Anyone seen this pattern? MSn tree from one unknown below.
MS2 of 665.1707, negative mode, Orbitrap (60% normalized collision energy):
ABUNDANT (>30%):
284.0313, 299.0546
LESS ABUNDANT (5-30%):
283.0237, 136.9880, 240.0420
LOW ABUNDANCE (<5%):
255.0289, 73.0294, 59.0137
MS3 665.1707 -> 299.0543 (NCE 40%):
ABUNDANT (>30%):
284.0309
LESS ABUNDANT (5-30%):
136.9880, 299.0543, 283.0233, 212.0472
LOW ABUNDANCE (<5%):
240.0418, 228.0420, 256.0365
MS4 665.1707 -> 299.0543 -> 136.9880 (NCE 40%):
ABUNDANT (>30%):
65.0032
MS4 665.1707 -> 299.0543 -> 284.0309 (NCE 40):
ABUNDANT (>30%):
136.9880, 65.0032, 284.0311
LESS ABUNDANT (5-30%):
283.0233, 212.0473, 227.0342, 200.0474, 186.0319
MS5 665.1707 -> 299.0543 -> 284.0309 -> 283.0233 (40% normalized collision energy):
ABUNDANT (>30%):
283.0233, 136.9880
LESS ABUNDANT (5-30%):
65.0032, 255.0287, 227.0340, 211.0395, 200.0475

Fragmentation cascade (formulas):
C30H33O17- -(C14H22O11)-> C16H11O6- -(CH3)-> C15H8O6- -(H)-> C15H7O6-
{"adduct": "[M-H]-", "formula": "C30H34O17", "name": "7-[2-O-(6-O-Acetyl-beta-D-allopyranosyl)-beta-D-glucopyranosyloxy]-5,8-dihydroxy-4'-methoxyflavone", "smiles": "COc1ccc(-c2cc(=O)c3c(O)cc(OC4OC(CO)C(O)C(O)C4OC4OC(COC(C)=O)C(O)C(O)C4O)c(O)c3o2)cc1", "main_family": "Lamiaceae"}
